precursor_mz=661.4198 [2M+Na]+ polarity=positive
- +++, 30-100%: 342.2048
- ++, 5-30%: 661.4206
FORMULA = C19H29NO3
RDBE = 6
INSTRUMENT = Bruker timsTOF Pro 2
COLLISION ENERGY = 20 eV
CCS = 252.0
